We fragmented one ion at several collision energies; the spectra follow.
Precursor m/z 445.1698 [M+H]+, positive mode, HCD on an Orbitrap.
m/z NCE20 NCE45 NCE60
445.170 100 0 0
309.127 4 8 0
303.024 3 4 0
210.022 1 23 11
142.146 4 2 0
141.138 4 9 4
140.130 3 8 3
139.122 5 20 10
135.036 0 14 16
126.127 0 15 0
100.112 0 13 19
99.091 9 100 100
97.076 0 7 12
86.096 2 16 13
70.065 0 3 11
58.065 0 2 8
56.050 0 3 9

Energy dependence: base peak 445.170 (C22H26FN4O3S+) at low CE -> 99.091 (C5H11N2+) at high CE.
{"fragments": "139.122 C8H15N2+, 135.036 C7H4FN2+, 126.127 C8H16N+, 100.112 C6H14N+, 99.091 C5H11N2+, 97.076 C5H9N2+, 86.096 C5H12N+, 70.065 C4H8N+", "formula": "C22H25FN4O3S", "name": "1-BUTYL-4-{2-[3-(4-FLUOROPHENYL)-1,2,4-OXADIAZOL-5-YL]BENZENESULFONYL}PIPERAZINE", "smiles": "CCCCN1CCN(S(=O)(=O)c2ccccc2-c2nc(-c3ccc(F)cc3)no2)CC1"}
